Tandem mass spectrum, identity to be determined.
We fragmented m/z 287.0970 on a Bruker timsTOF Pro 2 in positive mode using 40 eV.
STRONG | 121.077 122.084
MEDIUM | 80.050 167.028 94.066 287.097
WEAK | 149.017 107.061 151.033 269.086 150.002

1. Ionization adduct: [M+H]+
2. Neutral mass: 286.0888
3. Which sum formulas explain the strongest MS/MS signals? 167.028 C7H7N2OS+, 149.017 C7H5N2S+, 122.084 C7H10N2+, 121.077 C7H9N2+, 107.061 C6H7N2+
4. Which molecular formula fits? C14H14N4OS
5. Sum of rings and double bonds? 10
6. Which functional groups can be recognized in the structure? thiophene; pyrimidine
7. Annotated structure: Cc1cc(Cn2cnc3c(C)csc3c2=O)c(C)nn1
